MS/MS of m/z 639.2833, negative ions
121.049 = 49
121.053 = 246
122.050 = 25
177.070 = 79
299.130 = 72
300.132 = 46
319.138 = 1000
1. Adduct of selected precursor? [2M-H]-
2. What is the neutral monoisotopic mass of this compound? 320.1449
3. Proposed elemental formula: C16H18F2N4O
4. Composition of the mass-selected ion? C32H35F4N8O2-
5. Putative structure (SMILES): O=C(CCc1nnc[nH]1)NC1(c2ccc(F)cc2F)CCCC1
6. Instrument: Bruker timsTOF Pro 2
7. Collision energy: stepped 20/40/60 eV
8. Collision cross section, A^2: 243.0
